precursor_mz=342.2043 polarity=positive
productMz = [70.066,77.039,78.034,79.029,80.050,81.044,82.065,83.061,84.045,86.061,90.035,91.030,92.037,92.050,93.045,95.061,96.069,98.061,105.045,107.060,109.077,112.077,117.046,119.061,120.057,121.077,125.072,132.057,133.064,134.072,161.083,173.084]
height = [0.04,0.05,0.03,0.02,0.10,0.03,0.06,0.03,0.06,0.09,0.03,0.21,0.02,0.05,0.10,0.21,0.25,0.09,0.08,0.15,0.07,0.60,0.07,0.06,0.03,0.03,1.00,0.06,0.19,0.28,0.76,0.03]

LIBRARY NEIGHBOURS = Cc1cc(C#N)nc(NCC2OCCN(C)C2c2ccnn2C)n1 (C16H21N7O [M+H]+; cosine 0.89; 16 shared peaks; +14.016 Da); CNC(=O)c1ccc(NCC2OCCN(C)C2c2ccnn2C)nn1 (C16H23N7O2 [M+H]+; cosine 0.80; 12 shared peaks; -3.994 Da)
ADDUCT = [M+H]+
FORMULA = C17H23N7O
FRAGMENTS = 161.083 C8H9N4+; 125.072 C6H9N2O+; 112.077 C6H10NO+
SMILES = Cc1nnc(NCC2OCCN(C)C2c2ccnn2C)c(C#N)c1C
INSTRUMENT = Bruker timsTOF Pro 2
COLLISION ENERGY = 60 eV
CCS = 182.2
